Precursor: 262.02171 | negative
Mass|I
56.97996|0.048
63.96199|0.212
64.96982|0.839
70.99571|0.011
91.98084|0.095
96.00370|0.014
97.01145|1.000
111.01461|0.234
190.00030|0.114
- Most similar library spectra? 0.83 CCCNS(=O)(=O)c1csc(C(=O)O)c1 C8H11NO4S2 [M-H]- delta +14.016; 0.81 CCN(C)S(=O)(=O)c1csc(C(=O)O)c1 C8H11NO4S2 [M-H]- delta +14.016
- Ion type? [M-H]-
- Based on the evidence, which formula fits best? C9H13NO4S2
- Which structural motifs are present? carboxylic acid; sulfonamide; thiophene
- Structure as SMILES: Cc1ccc(S(=O)(=O)N(C)CCC(=O)O)s1
- Which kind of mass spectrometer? Orbitrap ID-X
- CE: NCE 60%
